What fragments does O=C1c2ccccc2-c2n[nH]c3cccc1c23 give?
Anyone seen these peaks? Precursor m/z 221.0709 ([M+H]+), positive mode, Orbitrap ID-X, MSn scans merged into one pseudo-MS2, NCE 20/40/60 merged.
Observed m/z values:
strong (>30%): 165.0700 166.0653 221.0714 [C14H9N2O+]
medium (5-30%): 63.0229 89.0386 [C7H5+] 113.0386 115.0543 139.0543 140.0495 163.0544 164.0622 192.0684 [C13H8N2+]
weak (<5%): 65.0386 87.0230 [C7H3+] 137.0387 164.0496 191.0606 [C13H7N2+] 193.0651 193.0762 [C13H9N2+]
